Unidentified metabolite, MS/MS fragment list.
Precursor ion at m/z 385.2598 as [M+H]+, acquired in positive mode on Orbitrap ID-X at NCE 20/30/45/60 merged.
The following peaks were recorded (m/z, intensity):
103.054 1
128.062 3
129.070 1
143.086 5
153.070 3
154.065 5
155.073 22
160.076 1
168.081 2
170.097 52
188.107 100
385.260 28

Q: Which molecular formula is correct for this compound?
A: C22H32N4O2
Q: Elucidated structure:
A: Cc1ccc(N2CCCC2)c(C(=O)NC2CCN(C3CCN(C)C3=O)CC2)c1
